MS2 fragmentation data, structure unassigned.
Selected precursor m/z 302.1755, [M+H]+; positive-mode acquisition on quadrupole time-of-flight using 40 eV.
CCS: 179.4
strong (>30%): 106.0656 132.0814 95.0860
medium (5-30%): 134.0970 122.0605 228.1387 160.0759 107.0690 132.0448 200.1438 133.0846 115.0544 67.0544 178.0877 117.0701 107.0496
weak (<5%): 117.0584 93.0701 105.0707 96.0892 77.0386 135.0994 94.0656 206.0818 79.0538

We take [M+H]+, so the intact neutral weighs 302.1755 - 1.0073 = 301.1682 Da.
Entry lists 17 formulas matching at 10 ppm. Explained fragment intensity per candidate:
C11H23N7OS -0.8 ppm, 87%
C18H23NO3 +1.4 ppm, 94%
C12H24N5O2P +4.9 ppm, 92%
C11H20FN7O2 +6.5 ppm, 92%
Equal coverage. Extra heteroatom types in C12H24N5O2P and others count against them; C18H23NO3 stands (+1.4 ppm, RDBE 8).
Product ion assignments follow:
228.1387 C15H18NO+, loss of C3H6O2 (methyl acetate or propionic acid)
160.0759 C10H10NO+, loss of C8H14O2
134.0970 C9H12N+, loss of C9H12O3
132.0814 C9H10N+, loss of C9H14O3
122.0605 C7H8NO+, loss of C11H16O2
106.0656 C7H8N+, loss of C11H16O3
95.0860 C7H11+, loss of C11H13NO3
Answer: C18H23NO3, CC(Cc1ccc(NC(=O)C2CCC=CCC2)cc1)C(=O)O
